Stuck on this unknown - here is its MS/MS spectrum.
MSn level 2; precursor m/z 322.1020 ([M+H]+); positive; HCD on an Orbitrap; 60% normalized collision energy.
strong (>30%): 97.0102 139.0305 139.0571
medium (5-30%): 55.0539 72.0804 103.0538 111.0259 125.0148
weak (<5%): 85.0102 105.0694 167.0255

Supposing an [M+H]+ ion, M works out to 322.1020 - 1.0073 = 321.0947 Da.
Candidate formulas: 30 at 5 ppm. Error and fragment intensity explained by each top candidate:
C16H20NO2PS -1.6 ppm, 99%
C8H16FN9S2 -2.1 ppm, 75%
C17H20ClNOS -2.1 ppm, 100%
C10H17ClFN7S +2.7 ppm, 100%
C12H17F2N3O3S -3.6 ppm, 97%
Spectrum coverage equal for C17H20ClNOS and C10H17ClFN7S. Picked C17H20ClNOS, -2.1 ppm, RDBE 8.
Fragment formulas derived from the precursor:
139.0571 C8H11S+, loss of C9H10ClNO
139.0305 C8H8Cl+, loss of C9H13NOS
125.0148 C7H6Cl+, loss of C10H15NOS; chlorobenzyl
111.0259 C6H7S+, loss of C11H14ClNO
103.0538 C8H7+, loss of C9H14ClNOS
72.0804 C4H10N+, loss of C13H11ClOS
55.0539 C4H7+, loss of C13H14ClNOS
Possible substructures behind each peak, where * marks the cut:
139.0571 *CC(C)(C)c1ccsc1
139.0305 *CCc1cccc(Cl)c1
125.0148 *Cc1cccc(Cl)c1
103.0538 *CCc1cccc(*)c1
So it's CC(C)(CNC(=O)CCc1cccc(Cl)c1)c1ccsc1, which fits C17H20ClNOS.
